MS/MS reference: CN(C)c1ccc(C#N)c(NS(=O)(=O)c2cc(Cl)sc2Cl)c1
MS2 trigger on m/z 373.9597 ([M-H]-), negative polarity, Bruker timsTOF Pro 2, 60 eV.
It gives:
- 93.976(25)
- 114.942(1000) = C4ClS-
- 128.945(131)
- 222.012(59)
- 257.990(101)
- 321.953(46) = C12H5ClN3O2S2-
- 357.927(43) = C12H6Cl2N3O2S2-
CCS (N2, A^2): 176.9
